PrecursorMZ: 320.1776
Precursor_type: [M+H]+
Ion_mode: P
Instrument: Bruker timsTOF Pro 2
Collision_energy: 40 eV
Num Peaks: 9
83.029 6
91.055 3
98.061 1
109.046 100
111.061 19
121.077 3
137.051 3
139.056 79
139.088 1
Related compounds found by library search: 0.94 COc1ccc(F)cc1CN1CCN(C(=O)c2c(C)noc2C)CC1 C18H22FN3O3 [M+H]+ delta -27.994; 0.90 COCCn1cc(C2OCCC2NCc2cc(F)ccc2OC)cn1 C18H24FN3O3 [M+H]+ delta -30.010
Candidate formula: C17H22FN3O2
Exercise: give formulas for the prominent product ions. 139.056 C8H8FO+; 111.061 C7H8F+; 109.046 C7H6F+
Functional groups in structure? methoxy, tertiary amine, benzene ring, morpholine, pyrazole, aryl fluoride
Structure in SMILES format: COc1ccc(F)cc1CN1CCOC(Cn2cc(C)cn2)C1
